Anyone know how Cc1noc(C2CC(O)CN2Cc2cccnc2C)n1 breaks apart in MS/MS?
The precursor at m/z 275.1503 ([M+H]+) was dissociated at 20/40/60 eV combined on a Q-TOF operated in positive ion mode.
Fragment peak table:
106.0661 = 100 C7H8N+, 191.1187 = 66 C11H15N2O+, 77.0389 = 26 C6H5+, 79.0546 = 19, 78.0354 = 13 C5H4N+, 275.1551 = 8 C14H19N4O2+, 79.0393 = 8, 93.0591 = 5 C6H7N+
